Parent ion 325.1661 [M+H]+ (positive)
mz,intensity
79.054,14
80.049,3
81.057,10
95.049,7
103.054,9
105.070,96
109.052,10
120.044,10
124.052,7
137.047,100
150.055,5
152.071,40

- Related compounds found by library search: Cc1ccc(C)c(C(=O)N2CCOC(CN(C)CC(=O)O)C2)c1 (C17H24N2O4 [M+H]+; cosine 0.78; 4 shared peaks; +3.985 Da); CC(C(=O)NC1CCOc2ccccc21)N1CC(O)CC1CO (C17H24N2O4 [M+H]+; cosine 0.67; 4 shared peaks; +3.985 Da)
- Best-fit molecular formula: C18H20N4O2
- Main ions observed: 152.071 C8H10NO2+; 120.044 C7H6NO+; 105.070 C8H9+; 103.054 C8H7+; 79.054 C6H7+
- Which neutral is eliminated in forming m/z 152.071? C10H11N3
- Predicted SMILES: COc1cc(CNn2cnnc2)ccc1OCCc1ccccc1
- Instrument: Orbitrap ID-X
- Collision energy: NCE 60%
